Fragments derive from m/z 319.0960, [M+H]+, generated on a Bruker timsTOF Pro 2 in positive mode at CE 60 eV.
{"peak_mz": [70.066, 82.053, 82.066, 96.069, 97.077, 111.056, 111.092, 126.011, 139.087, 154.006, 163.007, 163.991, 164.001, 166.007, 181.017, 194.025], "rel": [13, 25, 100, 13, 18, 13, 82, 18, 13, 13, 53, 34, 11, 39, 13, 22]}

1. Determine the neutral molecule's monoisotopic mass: 318.0884
2. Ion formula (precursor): C15H16ClN4O2+
3. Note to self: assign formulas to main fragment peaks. 163.991 C8H3ClNO+, 163.007 C8H4ClN2+, 111.092 C6H11N2+, 82.066 C5H8N+, 82.053 C4H6N2+
4. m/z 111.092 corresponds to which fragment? C6H11N2+
5. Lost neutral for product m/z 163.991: C7H13N3O
6. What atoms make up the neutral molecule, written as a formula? C15H15ClN4O2
7. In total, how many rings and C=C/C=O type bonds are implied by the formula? 10
8. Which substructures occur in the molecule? lactam, tertiary amine, benzene ring, piperazine, pyrimidine, aryl chloride
9. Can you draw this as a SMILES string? O=C1CN(Cc2nc3ccc(Cl)cc3c(=O)[nH]2)CC2(CC2)N1
